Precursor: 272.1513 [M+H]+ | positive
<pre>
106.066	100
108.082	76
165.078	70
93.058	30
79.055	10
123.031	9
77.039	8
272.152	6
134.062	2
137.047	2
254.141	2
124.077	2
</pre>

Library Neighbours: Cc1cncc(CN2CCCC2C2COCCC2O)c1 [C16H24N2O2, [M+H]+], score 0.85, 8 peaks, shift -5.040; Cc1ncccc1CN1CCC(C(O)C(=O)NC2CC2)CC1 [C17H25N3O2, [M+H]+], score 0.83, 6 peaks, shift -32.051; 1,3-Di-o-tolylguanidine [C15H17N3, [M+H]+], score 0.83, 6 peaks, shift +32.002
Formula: C14H17N5O
Precursor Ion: C14H18N5O+
Rdbe: 9
Smiles: CCc1ccnc(C(=O)Nc2nnc3n2CCCC3)c1
Name: 4-ethyl-N-{5H,6H,7H,8H-[1,2,4]triazolo[4,3-a]pyridin-3-yl}pyridine-2-carboxamide
Instrument: Bruker timsTOF Pro 2
Collision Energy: 40 eV
Ccs: 164.3
